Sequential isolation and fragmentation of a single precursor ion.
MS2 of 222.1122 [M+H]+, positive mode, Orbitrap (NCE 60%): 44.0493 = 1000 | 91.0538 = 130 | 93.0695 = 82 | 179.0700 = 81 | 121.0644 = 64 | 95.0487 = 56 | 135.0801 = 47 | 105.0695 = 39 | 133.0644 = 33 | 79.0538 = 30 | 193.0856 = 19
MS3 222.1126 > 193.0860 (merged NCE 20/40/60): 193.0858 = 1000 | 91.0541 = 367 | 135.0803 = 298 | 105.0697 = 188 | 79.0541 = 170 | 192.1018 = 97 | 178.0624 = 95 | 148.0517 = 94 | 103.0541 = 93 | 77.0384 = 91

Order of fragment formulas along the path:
C12H16NO3+ -(CH3N)-> C11H13O3+
FORMULA	C12H15NO3
CLASS	Organoheterocyclic compounds / Tetrahydroisoquinolines
NP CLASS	Alkaloids / Tyrosine alkaloids / Amarylidaceae alkaloids
SMILES	COc1c2c(cc3c1OCO3)CCN(C)C2
NAME	Hydrocotarnine
